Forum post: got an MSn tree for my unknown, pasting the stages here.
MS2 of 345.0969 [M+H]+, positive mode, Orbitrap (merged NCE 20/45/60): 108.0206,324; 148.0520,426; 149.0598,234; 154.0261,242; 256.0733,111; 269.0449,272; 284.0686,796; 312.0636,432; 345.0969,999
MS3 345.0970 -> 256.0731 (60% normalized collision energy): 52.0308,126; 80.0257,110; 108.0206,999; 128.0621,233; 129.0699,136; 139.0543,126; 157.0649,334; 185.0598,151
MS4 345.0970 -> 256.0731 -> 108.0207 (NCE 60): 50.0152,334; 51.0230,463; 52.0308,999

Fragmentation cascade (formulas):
C18H17O7+ -(C3H5O3)-> C15H12O4+ -(C9H8O2)-> C6H4O2+
Formula	C18H16O7
Class	Flavonoids / O-methylated flavonoids
Np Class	Shikimates and Phenylpropanoids / Flavonoids / Flavones
Smiles	COc1ccc(-c2cc(=O)c3c(O)c(OC)c(OC)cc3o2)cc1O
Name	Eupatorin
